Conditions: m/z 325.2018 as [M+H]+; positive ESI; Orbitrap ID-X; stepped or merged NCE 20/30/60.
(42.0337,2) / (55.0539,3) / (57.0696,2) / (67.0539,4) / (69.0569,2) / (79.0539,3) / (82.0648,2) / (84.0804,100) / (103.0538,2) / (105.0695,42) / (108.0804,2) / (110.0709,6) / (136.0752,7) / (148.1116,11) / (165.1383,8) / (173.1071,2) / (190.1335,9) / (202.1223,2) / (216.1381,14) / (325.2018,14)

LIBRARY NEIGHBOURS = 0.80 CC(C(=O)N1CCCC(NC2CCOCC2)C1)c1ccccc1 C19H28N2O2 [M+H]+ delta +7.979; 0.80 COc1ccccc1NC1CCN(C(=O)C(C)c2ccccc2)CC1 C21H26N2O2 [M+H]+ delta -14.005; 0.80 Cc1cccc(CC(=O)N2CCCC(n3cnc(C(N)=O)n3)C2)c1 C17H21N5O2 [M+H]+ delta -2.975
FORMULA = C19H24N4O
FRAGMENTS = 216.1381 C14H18NO+, 105.0695 C8H9+, 84.0804 C5H10N+
SMILES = CC=Cc1cn(C2CN(C(=O)C(C)c3ccccc3)CC2C)nn1
